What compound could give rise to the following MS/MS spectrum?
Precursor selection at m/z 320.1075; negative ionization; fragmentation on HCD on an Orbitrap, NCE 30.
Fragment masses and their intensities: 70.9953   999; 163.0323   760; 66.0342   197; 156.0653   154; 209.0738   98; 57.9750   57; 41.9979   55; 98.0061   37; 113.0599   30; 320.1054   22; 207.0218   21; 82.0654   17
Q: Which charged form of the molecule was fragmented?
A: [M-H]-
Q: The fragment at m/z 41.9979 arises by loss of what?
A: C14H18N2O2S
Q: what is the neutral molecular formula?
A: C15H19N3O3S
Q: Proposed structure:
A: Cc1nc(-n2cccc2)sc1C(=O)NC(CC(C)C)C(=O)O
Q: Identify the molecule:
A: EiM08-09945
